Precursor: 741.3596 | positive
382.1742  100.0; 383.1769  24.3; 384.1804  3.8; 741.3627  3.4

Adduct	[2M+Na]+
Neutral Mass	359.1845
Formula	C19H25N3O4
Instrument	Bruker timsTOF Pro 2
Collision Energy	20 eV
Ccs	261.5
